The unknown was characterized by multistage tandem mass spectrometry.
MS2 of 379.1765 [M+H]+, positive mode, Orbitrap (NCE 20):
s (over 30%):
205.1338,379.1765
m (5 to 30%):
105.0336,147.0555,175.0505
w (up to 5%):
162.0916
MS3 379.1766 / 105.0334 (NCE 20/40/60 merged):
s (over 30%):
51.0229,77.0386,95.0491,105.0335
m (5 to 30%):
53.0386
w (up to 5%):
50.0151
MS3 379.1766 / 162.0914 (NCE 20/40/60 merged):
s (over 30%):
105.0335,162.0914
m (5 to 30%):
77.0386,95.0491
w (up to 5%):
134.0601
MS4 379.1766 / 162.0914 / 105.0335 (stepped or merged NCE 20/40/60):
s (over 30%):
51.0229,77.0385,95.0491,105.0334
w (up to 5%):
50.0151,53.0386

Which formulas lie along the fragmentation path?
C21H23N4O3+, minus C14H18N4O2 gives C7H5O+
C21H23N4O3+, minus C11H11N3O2 gives C10H12NO+, minus C3H7N gives C7H5O+
FORMULA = C21H22N4O3
SMILES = C1CCN(C(=O)c2ccccc2)CCN1C(=O)Cn1c(=O)[nH]c2ccccc21
